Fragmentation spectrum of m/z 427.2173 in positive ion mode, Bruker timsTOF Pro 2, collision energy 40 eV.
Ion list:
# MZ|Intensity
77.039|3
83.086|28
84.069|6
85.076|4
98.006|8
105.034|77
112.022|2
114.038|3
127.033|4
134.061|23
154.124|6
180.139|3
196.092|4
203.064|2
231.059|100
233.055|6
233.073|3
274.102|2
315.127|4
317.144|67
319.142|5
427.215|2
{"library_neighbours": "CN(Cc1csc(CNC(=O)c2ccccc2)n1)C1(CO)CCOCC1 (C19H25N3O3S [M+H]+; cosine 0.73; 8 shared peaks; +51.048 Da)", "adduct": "[M+H]+", "formula": "C23H30N4O2S", "diagnostic_ions": "105.034 = benzoyl", "groups": "amide, tertiary amine, benzene ring, piperazine, thiazole", "smiles": "O=C(NCc1nc(CN2CCN(C(=O)C3CCCCC3)CC2)cs1)c1ccccc1", "name": "N-({4-[(4-cyclohexanecarbonylpiperazin-1-yl)methyl]-1,3-thiazol-2-yl}methyl)benzamide"}
